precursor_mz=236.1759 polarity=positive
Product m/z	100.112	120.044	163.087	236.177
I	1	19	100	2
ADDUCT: [M+H]+
FORMULA: C13H21N3O
FRAGMENTS: 163.087 C9H11N2O+, 120.044 C7H6NO+
RDBE: 5
SMILES: C(C)N(CC)CCNC(=O)c1ccc(N)cc1
NAME: Procainamide
INSTRUMENT: Orbitrap ID-X
COLLISION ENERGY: NCE 30
